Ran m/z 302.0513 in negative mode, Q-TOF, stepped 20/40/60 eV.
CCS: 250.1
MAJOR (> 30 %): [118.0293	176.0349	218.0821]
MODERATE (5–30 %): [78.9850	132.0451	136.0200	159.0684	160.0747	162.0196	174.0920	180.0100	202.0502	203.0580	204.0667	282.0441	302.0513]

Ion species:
[M-H]-
Computed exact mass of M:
303.0577
What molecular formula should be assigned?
C12H14FNO5S
Exercise: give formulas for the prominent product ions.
282.0441 C12H12NO5S-; 162.0196 C8H4NO3-; 118.0293 C7H4NO-
Which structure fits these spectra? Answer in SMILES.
c1cc(C(=O)O)cc(NC(=O)C(C)(C)S(C)(=O)=O)c1F
What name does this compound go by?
4-fluoro-3-(2-methanesulfonyl-2-methylpropanamido)benzoic acid
